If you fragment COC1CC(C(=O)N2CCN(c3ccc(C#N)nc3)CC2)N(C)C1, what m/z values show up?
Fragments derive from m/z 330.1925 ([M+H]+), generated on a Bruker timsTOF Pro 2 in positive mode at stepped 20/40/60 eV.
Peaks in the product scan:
[114.0919:100] (C6H12NO+); [82.0656:87] (C5H8N+); [330.1930:31] (C17H24N5O2+)
[67.0422:5] (C4H5N+)
Collision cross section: 184.2
